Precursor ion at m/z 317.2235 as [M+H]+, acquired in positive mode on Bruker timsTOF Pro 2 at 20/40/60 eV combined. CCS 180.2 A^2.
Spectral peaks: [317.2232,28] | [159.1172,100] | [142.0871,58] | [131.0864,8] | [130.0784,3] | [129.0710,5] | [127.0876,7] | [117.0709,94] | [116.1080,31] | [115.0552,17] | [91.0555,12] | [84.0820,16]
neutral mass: 316.2151
fragments: 159.1172 C12H15+, 142.0871 C7H12NO2+, 117.0709 C9H9+
diagnostic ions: 91.0555 = benzyl/tropylium; 84.0820 = tetrahydropyridinium (piperidine type)
formula: C19H28N2O2
rdbe: 7
groups: methoxy; urea; benzene ring; piperidine
smiles: COC1CCN(C(=O)NC2CC(C(C)C)c3ccccc32)CC1
